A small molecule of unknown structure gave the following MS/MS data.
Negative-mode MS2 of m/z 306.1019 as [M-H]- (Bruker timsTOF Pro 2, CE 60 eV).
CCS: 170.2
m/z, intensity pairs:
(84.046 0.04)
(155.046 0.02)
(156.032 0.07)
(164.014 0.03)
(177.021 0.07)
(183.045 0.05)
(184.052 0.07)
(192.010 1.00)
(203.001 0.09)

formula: C15H18ClN3O2
smiles: COc1ccc2ncc(Cl)c(NCC(C)(C)C(N)=O)c2c1
name: 3-[(3-chloro-6-methoxyquinolin-4-yl)amino]-2,2-dimethylpropanamide
